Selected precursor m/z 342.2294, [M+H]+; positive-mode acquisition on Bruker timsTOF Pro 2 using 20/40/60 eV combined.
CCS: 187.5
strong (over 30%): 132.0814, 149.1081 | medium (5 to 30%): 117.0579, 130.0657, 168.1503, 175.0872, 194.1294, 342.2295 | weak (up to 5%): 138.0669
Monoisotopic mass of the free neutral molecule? 341.2216. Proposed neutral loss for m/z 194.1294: C9H12N2. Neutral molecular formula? C19H27N5O. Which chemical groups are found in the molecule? urea; pyridine; pyrazole. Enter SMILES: CCc1c(NC(=O)NC2CCCc3cccnc32)cnn1CC(C)C. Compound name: 3-[5-ethyl-1-(2-methylpropyl)-1H-pyrazol-4-yl]-1-[(8S)-5,6,7,8-tetrahydroquinolin-8-yl]urea.
